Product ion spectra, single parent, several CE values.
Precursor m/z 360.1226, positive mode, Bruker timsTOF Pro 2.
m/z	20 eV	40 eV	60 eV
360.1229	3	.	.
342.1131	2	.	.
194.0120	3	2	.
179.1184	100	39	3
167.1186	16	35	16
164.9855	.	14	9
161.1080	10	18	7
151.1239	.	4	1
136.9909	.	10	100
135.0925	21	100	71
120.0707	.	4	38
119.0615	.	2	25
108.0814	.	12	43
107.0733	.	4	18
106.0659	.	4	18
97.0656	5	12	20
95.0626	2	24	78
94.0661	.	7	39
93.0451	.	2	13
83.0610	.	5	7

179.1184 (C10H15N2O+) rules the low-energy spectrum, and 136.9909 (C6H2ClN2+) rules the high-energy one.
{"adduct": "[M+H]+", "formula": "C17H18ClN5O2", "name": "3-chloro-5-cyano-N-{[(2R,3S)-2-(1-methyl-1H-pyrazol-4-yl)oxan-3-yl]methyl}pyridine-2-carboxamide", "smiles": "Cn1cc(C2OCCCC2CNC(=O)c2ncc(C#N)cc2Cl)cn1"}
